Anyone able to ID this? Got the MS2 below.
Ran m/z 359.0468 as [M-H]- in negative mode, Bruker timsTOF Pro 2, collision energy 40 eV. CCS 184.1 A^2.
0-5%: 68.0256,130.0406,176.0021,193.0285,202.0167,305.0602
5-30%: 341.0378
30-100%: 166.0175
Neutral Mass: 360.0545
Fragments: 341.0378 C17H11Cl2N4-, 176.0021 C8H3ClN3-
Neutral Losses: H2O (water) to 341.0378
Formula: C17H14Cl2N4O
Rdbe: 12
Groups: amide, benzene ring, aryl chloride
Smiles: O=C(CCc1ccc(Cl)cc1)Nc1cc(Cl)ccc1-n1cncn1
